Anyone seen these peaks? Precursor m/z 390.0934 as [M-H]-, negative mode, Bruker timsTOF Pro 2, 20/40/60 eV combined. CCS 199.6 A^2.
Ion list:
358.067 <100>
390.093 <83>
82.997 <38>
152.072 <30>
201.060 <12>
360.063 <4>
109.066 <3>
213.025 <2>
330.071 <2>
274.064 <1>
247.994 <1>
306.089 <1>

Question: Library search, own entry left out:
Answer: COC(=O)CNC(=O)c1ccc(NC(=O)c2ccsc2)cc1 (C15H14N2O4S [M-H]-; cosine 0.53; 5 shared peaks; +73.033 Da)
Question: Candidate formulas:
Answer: C18H24ClF2NS2 (0.0 ppm), C20H22ClNO3S (-0.6 ppm), C22H10FN7 (+6.4 ppm); 152 CHNOPSFCl formulas within 10 ppm
Question: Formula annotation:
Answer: C20H22ClNO3S
Question: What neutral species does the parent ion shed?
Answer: CH4O (methanol) to 358.067
Question: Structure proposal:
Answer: COC(=O)C1CCCC(C(=O)NC(c2ccc(Cl)cc2)c2cccs2)C1
